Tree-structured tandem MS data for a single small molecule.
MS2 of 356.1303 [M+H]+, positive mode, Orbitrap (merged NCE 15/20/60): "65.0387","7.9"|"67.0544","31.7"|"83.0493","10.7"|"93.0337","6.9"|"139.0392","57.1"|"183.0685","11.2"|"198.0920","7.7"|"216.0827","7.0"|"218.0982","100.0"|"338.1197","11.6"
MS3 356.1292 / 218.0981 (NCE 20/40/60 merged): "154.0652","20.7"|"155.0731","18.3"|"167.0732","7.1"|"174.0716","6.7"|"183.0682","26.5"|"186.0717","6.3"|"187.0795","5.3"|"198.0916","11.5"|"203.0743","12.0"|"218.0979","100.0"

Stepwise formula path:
C20H19FNO4+, minus C7H6O3 gives C13H13FNO+
So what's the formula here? C20H18FNO4. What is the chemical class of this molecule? Benzene and substituted derivatives / Biphenyls and derivatives. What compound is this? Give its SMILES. COc1cccc(-c2ccc(NC(=O)C3=C(C(=O)O)CCC3)c(F)c2)c1. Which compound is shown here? Vidofludimus.
